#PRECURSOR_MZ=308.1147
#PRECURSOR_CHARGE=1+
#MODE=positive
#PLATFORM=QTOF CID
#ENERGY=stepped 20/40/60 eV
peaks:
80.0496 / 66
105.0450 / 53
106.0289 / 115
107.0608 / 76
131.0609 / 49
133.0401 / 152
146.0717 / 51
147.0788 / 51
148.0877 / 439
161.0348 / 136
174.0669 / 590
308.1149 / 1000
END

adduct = [M+H]+
neutral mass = 307.1069
formula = C16H13N5O2
rdbe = 13
smiles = Cn1cnc2cc(NC(=O)c3cc(-c4ccco4)[nH]n3)ccc21
